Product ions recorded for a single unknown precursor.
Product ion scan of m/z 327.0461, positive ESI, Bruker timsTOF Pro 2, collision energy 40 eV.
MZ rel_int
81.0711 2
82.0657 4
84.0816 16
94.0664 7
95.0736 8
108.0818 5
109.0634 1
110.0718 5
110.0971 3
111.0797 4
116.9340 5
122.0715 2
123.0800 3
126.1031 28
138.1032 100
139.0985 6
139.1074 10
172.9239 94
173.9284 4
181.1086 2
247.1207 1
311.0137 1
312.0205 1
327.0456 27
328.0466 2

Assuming [M+H]+, what neutral mass results? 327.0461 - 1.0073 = 326.0388 Da.
Elemental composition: C12H15BrN4O2, +3.0 ppm, RDBE 7.
Assigned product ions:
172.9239 C5H2BrO2+, loss of C7H14N4
139.0985 C6H11N4+, loss of C6H5BrO2
138.1032 C7H12N3+, loss of C5H4BrNO2
126.1031 C6H12N3+, loss of C6H4BrNO2
116.9340 C3H2Br+, loss of C9H14N4O2
110.0718 C5H8N3+, loss of C7H8BrNO2
82.0657 C5H8N+, loss of C7H8BrN3O2
The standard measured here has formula C12H15BrN4O2 and structure CC(C)c1nnc(CNC(=O)c2ccc(Br)o2)n1C.
